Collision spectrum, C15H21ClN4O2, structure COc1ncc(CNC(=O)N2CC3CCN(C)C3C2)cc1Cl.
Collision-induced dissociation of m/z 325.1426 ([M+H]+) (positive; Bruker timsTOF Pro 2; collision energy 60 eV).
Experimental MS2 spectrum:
5–30 %: 82.065 [C5H8N+], 84.081 [C5H10N+], 93.057 [C6H7N+], 94.065 [C6H8N+], 95.073 [C6H9N+], 96.081 [C6H10N+], 97.090 [C6H11N+], 98.097 [C6H12N+], 99.055 [C4H7N2O+], 110.097 [C7H12N+], 114.994, 128.026 [C6H7ClN+], 153.103 [C8H13N2O+]. > 30 %: 87.000, 156.022 [C7H7ClNO+].
